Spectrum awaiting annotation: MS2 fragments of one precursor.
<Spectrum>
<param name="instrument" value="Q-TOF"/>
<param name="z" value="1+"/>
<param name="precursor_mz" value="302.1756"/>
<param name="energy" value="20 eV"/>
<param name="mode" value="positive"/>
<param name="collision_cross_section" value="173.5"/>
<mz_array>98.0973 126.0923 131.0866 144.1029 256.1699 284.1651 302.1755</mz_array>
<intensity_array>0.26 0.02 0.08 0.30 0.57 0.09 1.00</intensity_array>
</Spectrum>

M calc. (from [M+H]+): 302.1756 - 1.0073 = 301.1683 Da
Accurate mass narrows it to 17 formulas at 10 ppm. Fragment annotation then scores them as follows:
C18H23NO3 +1.8 ppm, 100%
C12H24N5O2P +5.2 ppm, 100%
C11H20FN7O2 +6.9 ppm, 100%
Tied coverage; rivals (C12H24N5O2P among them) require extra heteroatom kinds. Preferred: C18H23NO3, +1.8 ppm, RDBE 8.
Identify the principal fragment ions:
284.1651 C18H22NO2+, loss of water (H2O)
256.1699 C17H22NO+, loss of formic acid (or H2O + CO) (CH2O2)
144.1029 C7H14NO2+, loss of C11H10O
131.0866 C10H11+, loss of C8H13NO3
98.0973 C6H12N+, loss of C12H12O3
Cleaved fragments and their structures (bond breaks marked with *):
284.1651 *C(=O)C1(C)CCCN(C(=O)Cc2ccc3c(c2)CCC3)C1
256.1699 *C1(C)CCCN(C(=O)Cc2ccc3c(c2)CCC3)C1
144.1029 *N1CCCC(C)(C(=O)O)C1
131.0866 *Cc1ccc2c(c1)CCC2
Verdict: CC1(C(=O)O)CCCN(C(=O)Cc2ccc3c(c2)CCC3)C1 (formula C18H23NO3).
